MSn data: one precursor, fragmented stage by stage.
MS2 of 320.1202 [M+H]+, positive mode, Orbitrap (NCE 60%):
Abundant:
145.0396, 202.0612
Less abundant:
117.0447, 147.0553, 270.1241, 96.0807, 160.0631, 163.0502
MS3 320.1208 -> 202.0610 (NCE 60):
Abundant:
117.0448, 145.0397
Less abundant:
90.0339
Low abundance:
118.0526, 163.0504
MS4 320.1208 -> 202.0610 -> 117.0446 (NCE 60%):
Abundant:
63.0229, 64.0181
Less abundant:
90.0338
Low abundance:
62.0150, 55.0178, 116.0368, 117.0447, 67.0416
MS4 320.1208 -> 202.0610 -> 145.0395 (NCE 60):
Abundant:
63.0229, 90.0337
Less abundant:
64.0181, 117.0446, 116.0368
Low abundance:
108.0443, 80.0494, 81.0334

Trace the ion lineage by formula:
C16H16F2N3O2+ -(C6H8F2)-> C10H8N3O2+ -(C3H3NO2)-> C7H5N2+
C16H16F2N3O2+ -(C6H8F2)-> C10H8N3O2+ -(C2H3NO)-> C8H5N2O+
What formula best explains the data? C16H15F2N3O2. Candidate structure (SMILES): O=C(c1cc2ccncc2c(=O)[nH]1)N1CCC2(CC1)CC2(F)F.
